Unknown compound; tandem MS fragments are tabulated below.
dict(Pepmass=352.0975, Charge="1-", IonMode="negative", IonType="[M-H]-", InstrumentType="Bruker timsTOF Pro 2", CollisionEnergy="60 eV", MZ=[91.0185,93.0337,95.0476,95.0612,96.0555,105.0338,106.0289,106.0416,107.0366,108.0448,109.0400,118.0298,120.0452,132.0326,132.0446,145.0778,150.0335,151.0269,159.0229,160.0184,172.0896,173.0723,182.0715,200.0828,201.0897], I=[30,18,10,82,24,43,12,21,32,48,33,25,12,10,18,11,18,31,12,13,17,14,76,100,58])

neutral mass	353.1045
precursor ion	C15H18N3O5S-
fragments	151.0269 C7H5NO3-, 108.0448 C6H6NO-, 105.0338 C7H5O-, 95.0612 C5H7N2-, 91.0185 C6H3O-
formula	C15H19N3O5S
rdbe	8
groups	carboxylic acid; aniline nitrogen; sulfonamide; benzene ring; pyrazole
smiles	CCCOc1ccc(C(=O)O)cc1NS(=O)(=O)c1c(C)cnn1C
